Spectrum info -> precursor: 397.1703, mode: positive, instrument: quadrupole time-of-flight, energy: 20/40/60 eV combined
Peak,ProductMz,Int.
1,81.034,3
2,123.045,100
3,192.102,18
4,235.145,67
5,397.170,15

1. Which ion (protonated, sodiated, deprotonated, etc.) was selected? [M+H]+
2. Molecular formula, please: C21H24N4O2S
3. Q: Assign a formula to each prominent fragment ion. 235.145 C13H19N2O2+, 192.102 C11H14NO2+, 123.045 C7H7O2+, 81.034 C5H5O+
4. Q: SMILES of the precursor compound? Cc1cc(C(=O)NC2CCN(Cc3nnc(-c4ccccc4)s3)CC2)c(C)o1
